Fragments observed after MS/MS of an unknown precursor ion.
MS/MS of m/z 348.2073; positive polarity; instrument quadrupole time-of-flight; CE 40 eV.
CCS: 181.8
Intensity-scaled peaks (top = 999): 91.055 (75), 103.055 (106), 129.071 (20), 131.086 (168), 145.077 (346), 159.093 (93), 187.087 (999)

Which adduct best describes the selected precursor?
[M+H]+
Monoisotopic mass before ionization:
347.1998
Parent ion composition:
C22H26N3O+
Annotate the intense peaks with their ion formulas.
187.087 C11H11N2O+, 159.093 C10H11N2+, 145.077 C9H9N2+, 131.086 C10H11+, 103.055 C8H7+, 91.055 C7H7+
m/z 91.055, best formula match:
C7H7+
What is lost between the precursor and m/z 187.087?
C11H15N
Formula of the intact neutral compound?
C22H25N3O
Rings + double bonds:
12
Which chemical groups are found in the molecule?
amide, benzene ring, imidazole
2D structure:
Cc1cccc2[nH]c(CCC(=O)N(C)CC3(c4ccccc4)CC3)nc12
